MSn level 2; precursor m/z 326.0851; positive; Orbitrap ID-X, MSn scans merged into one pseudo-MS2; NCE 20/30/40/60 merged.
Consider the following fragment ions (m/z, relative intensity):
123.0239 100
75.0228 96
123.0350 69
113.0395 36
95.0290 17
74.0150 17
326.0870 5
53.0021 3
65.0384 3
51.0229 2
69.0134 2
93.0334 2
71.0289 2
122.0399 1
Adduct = [M+H]+
Formula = C16H9F2N5O
Fragments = 95.0290 C6H4F+; 75.0228 C6H3+
Name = 5-(4-fluorophenyl)-3-[1-(4-fluorophenyl)-1H-1,2,3-triazol-4-yl]-1,2,4-oxadiazole
Smiles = n1nn(-c2ccc(F)cc2)cc1-c1noc(-c2ccc(F)cc2)n1
